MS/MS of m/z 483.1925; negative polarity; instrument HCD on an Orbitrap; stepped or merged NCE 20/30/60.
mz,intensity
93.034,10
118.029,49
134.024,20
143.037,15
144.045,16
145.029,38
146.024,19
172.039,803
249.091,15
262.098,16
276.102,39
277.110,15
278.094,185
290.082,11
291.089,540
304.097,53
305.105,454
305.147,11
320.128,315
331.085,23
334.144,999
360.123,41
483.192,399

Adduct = [M-H]-
Fragments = 334.144 C21H20NO3-, 320.128 C20H18NO3-, 305.105 C19H15NO3-, 304.097 C19H14NO3-, 291.089 C18H13NO3-
Formula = C29H28N2O5
Groups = amide, ketone, methoxy, benzene ring, pyridine
Smiles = CCOc1ccc2c(c1)c(=O)c(C(=O)c1ccc(CC)cc1)cn2CC(=O)Nc1ccccc1OC
